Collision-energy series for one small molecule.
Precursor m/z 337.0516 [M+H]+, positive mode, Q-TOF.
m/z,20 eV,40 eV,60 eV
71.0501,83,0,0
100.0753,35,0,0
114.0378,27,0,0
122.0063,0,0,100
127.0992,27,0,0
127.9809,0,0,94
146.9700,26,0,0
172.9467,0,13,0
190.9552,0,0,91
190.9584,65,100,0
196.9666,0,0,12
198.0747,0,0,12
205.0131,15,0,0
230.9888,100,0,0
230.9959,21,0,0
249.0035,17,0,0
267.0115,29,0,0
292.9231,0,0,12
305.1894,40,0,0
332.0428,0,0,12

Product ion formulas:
267.0115 C7H11N2O5S2+, 249.0035 C7H9N2O4S2+, 230.9888 C7H7N2O3S2+, 190.9584 C4H3N2O3S2+, 172.9467 C4HN2O2S2+, 146.9700 C3H3N2OS2+, 127.9809 C4H2NO2S+, 127.0992 C7H13NO+
Composition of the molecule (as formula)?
C11H16N2O6S2
Elucidated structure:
CC(COC1CCOC1)NS(=O)(=O)c1csnc1C(=O)O
Give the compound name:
4-{[1-(oxolan-3-yloxy)propan-2-yl]sulfamoyl}-1,2-thiazole-3-carboxylic acid
